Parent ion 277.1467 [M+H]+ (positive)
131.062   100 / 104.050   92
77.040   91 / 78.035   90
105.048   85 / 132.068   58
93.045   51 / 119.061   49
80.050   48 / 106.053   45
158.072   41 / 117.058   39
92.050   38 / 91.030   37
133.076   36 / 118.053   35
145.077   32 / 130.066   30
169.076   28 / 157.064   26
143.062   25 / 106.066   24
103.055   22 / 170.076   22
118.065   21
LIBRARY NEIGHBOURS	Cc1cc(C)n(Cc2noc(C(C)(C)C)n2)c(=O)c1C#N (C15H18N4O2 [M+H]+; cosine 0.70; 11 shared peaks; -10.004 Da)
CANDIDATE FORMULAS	C13H24O4S (-0.4 ppm), C14H17FN4O (+2.8 ppm), C14H20N4S (-5.2 ppm); 17 CHNOPSFCl formulas within 10 ppm
FORMULA	C14H17FN4O
FRAGMENTS	132.068 C8H8N2+; 106.053 C6H6N2+; 104.050 C4H7FNO+; 93.045 C5H5N2+; 77.040 C3H6FO+
RDBE	8
SMILES	Cc1cnn(-c2cccc(N3CCOC(CF)C3)n2)c1
INSTRUMENT	Bruker timsTOF Pro 2
COLLISION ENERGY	60 eV
CCS	161.1
